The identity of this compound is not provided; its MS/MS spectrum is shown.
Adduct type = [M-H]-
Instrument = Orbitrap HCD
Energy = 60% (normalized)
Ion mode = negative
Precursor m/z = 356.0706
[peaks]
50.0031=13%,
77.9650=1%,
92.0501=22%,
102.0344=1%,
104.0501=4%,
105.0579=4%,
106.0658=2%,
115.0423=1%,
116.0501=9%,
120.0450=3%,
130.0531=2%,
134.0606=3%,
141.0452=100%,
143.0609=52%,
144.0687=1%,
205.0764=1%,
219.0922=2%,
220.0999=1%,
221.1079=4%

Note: [M-H]- assumed; M = 356.0706 + 1.0073 = 357.0779 Da.
5 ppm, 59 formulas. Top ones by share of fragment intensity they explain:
C15H17F2N3OS2 -0.7 ppm, 98%
C17H15N3O4S -1.3 ppm, 100%
C11H16N7O3PS +1.6 ppm, 98%
C16H13FN5O2P -3.4 ppm, 99%
m/z 77.9650 fits C17H15N3O4S (as NO2S-) and rules out C16H13FN5O2P.
Formula C17H15N3O4S matches the most product ion signal (-1.3 ppm, 12 rings plus double bonds).
Fragment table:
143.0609 C9H7N2-, loss of C8H7NO4S
141.0452 C9H5N2-, loss of C8H9NO4S
116.0501 C8H6N-, loss of C9H8N2O4S
105.0579 C7H7N-, loss of C10H7N2O4S
104.0501 C7H6N-, loss of C10H8N2O4S
92.0501 C6H6N-, loss of C11H8N2O4S
50.0031 C3N-, loss of C14H14N2O4S
Assign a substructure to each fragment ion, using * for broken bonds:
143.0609 *c1cnn(-c2ccccc2)c1
141.0452 *c1cnn(-c2ccccc2)c1
105.0579 *Nc1cc(*)cc(C)c1
104.0501 *Nc1cc(*)cc(C)c1
Result: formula C17H15N3O4S, SMILES Cc1cc(NS(=O)(=O)c2cnn(-c3ccccc3)c2)cc(C(=O)O)c1
